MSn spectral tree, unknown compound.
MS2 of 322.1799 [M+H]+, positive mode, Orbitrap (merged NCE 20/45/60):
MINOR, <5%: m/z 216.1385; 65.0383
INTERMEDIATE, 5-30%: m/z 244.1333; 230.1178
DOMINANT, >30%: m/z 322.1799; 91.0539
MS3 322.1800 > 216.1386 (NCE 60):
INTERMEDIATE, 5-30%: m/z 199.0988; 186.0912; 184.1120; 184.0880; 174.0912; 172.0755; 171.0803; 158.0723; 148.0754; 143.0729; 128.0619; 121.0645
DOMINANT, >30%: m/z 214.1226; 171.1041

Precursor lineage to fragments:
C21H24NO2+ -(C7H6O)-> C14H18NO+
1. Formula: C21H23NO2
2. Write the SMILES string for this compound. COc1ccc2c(c1)C(=O)N(Cc1ccccc1)C1CCCCC21
